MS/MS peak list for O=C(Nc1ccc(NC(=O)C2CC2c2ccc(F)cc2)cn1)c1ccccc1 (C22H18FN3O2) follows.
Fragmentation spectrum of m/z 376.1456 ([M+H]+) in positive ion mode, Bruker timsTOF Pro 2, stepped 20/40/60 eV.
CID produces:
intense (above 30% of base peak): 105.0348 376.1464 [C22H19FN3O2+]
moderate (5-30%): 77.0391 [C6H5+] 104.0500 [C7H6N+] 109.0451 [C7H6F+] 131.0607 [C8H7N2+] 132.0466 159.0557 [C9H7N2O+] 255.0933 [C15H12FN2O+] 358.1357 [C22H17FN3O+]
faint (below 5%): 133.0428 135.0608 [C9H8F+] 196.0873 [C12H10N3+] 227.0982 [C14H12FN2+]
